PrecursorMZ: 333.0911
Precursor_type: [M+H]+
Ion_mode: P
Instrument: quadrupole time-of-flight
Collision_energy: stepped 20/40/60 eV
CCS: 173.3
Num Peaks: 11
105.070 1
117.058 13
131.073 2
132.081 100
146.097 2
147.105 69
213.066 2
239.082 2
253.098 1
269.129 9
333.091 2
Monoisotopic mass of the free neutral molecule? 332.0831
Precursor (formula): C16H17N2O4S+
Formula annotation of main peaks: 147.105 C10H13N+; 132.081 C9H10N+
Which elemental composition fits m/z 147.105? C10H13N+
Lost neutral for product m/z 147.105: C6H4NO4S
Neutral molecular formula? C16H16N2O4S
Calculate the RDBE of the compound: 10
Predicted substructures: carboxylic acid, aniline nitrogen, sulfonamide, benzene ring, pyridine
Assigned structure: CC1(C)CN(S(=O)(=O)c2cc(C(=O)O)ccn2)c2ccccc21
